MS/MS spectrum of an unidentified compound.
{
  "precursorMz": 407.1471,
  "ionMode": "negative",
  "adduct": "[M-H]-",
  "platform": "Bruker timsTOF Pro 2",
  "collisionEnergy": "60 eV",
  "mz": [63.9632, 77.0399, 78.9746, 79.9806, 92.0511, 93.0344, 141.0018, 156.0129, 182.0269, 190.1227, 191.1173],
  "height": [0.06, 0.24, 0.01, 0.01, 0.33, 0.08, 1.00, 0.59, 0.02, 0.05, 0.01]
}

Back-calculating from [M-H]-, 407.1471 + 1.0073 yields a neutral mass of 408.1544 Da.
A 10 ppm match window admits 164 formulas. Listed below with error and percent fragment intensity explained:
C20H28N2O3S2 +0.6 ppm, 100%
C11H22FN10O4P -0.8 ppm, 98%
C12H24N8O6S +1.0 ppm, 100%
C16H24F3N4O3P +1.4 ppm, 98%
C17H29FN2O4S2 -2.2 ppm, 100%
Fragment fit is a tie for C20H28N2O3S2 and C12H24N8O6S. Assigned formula C20H28N2O3S2 (+0.6 ppm, RDBE 8).
Peak-by-peak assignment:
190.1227 C12H16NO-, loss of C8H11NO2S2
156.0129 C6H6NO2S-, loss of C14H21NOS
141.0018 C6H5O2S-, loss of C14H22N2OS
77.0399 C6H5-, loss of C14H22N2O3S2
63.9632 O2S-, loss of C20H27N2OS
Parts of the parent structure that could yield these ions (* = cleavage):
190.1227 *CC(*)C(=O)NCC1CC2CC1C1CC21
156.0129 *NS(=O)(=O)c1ccccc1
141.0018 *S(=O)(=O)c1ccccc1
77.0399 *c1ccccc1
The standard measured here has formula C20H28N2O3S2 and structure CSCCC(NS(=O)(=O)c1ccccc1)C(=O)NCC1CC2CC1C1CC21.
